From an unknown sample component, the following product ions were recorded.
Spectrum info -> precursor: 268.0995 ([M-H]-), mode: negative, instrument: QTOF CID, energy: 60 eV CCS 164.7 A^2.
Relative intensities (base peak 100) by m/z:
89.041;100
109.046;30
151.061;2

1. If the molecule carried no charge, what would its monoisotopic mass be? 269.1063
2. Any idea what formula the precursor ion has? C13H15FNO4-
3. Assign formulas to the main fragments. 109.046 C7H6F-
4. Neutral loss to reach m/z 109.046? C6H9NO4
5. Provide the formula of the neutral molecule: C13H16FNO4
6. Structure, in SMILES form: COCC(C)(NC(=O)c1cc(C)cc(F)c1)C(=O)O
